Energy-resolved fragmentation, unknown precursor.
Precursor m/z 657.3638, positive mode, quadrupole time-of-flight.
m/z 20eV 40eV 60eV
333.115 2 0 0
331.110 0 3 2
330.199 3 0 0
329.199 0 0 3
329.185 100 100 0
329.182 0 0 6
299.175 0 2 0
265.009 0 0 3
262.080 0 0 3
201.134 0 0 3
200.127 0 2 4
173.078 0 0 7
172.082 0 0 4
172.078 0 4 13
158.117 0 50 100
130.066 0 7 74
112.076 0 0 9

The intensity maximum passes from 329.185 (C19H25N2O3+) at low energy to 158.117 (C8H16NO2+) at high energy.
Question: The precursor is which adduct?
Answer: [2M+H]+
Question: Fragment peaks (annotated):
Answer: 329.185 C19H25N2O3+; 172.078 C11H10NO+; 158.117 C8H16NO2+; 130.066 C9H8N+
Question: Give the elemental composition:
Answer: C19H24N2O3
Question: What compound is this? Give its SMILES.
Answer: CCOC(=O)C1CCN(C(=O)CCc2c[nH]c3ccccc23)CC1
Question: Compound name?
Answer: ethyl 1-[3-(1H-indol-3-yl)propanoyl]piperidine-4-carboxylate
